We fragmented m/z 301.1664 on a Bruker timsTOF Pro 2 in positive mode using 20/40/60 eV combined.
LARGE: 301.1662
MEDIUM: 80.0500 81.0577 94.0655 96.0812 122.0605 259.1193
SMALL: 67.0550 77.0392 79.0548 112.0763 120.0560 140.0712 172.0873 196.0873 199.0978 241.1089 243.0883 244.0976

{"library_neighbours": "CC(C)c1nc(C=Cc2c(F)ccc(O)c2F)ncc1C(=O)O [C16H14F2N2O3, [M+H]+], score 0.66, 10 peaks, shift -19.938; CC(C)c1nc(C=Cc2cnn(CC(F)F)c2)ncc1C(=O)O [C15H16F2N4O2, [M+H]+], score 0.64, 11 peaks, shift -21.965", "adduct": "[M+H]+", "formula": "C16H20N4O2", "neutral_losses": "C3H6 (propene) to 259.1193", "smiles": "CC(C)c1nc(C=Cc2cnn(C(C)C)c2)ncc1C(=O)O"}
